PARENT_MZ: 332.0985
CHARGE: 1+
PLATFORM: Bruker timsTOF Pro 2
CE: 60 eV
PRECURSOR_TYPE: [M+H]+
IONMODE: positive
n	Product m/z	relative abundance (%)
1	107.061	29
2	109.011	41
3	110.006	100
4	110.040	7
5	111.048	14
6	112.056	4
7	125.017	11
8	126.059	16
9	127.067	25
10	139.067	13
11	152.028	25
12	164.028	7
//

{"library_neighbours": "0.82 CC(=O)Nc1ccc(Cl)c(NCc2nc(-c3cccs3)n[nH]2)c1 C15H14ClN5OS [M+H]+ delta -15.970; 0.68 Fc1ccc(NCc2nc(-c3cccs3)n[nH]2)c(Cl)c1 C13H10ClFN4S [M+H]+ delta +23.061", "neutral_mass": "331.0903", "formula": "C15H14FN5OS", "smiles": "CC(=O)Nc1ccc(F)c(NCc2nc(-c3cccs3)n[nH]2)c1"}
